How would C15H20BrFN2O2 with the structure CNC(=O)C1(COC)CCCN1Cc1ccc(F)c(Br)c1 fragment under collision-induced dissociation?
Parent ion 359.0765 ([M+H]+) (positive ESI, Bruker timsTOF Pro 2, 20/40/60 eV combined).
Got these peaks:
high (> 30 %): 186.9564 [C7H5BrF+]; 300.0396 [C13H16BrFNO+]. mid (5–30 %): 108.0377 [C7H5F+]; 327.0504 [C14H17BrFN2O+]; 359.0769 [C15H21BrFN2O2+]. low (≤ 5 %): 107.0299 [C7H4F+].
